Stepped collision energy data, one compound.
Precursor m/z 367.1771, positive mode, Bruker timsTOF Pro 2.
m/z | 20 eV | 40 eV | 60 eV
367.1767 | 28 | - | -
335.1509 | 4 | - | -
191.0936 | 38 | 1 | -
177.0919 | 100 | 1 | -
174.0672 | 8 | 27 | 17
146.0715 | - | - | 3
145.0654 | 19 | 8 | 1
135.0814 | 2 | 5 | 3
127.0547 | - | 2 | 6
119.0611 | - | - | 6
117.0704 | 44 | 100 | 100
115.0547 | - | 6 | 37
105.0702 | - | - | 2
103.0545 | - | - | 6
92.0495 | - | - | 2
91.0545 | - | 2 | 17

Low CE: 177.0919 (C11H13O2+) most intense. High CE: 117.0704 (C9H9+) most intense.
Adduct: [M+H]+
Fragments: 191.0936 C9H11N4O+, 177.0919 C11H13O2+, 174.0672 C9H8N3O+, 145.0654 C10H9O+, 117.0704 C9H9+, 115.0547 C9H7+, 91.0545 C7H7+
Formula: C20H22N4O3
Smiles: COC(=O)CCC(NC(=O)c1cn2cc(CN)ccc2n1)c1ccccc1
